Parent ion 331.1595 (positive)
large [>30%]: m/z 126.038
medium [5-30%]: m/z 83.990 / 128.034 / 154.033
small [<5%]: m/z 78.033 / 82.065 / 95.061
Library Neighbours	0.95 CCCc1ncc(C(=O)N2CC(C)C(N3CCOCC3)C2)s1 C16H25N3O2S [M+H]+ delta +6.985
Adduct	[M+H]+
Neutral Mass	330.1514
Candidate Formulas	C17H22N4OS (+2.4 ppm), C9H18F4N8O (-5.3 ppm), C10H19FN10S (+7.1 ppm); 46 CHNOPSFCl formulas within 10 ppm
Formula	C17H22N4OS
Smiles	CCCc1ncc(C(=O)N2CCC(Nc3cccnc3)CC2)s1
Instrument	Bruker timsTOF Pro 2
Collision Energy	60 eV
Ccs	185.0
